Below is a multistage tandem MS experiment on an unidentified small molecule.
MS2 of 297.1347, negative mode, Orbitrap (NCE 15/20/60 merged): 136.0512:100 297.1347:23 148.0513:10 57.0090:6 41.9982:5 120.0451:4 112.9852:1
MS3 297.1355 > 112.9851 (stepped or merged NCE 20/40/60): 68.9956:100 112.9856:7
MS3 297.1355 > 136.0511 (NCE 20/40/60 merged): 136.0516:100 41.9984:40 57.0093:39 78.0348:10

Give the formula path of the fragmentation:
C16H17N4O2- -(C10H11NO)-> C6H6N3O-
{"adduct": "[M-H]-", "formula": "C16H18N4O2", "smiles": "O=C(CCNNC(=O)c1ccncc1)NCc1ccccc1", "name": "Nialamide"}
